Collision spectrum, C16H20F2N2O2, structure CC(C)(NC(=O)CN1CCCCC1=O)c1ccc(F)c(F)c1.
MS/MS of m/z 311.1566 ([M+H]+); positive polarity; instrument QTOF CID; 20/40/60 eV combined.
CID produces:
84.0817:41[C5H10N+] 112.0765:74[C6H10NO+] 127.0362:79 140.0712:100[C7H10NO2+] 155.0674:60[C9H9F2+] 157.0980:5[C7H13N2O2+]
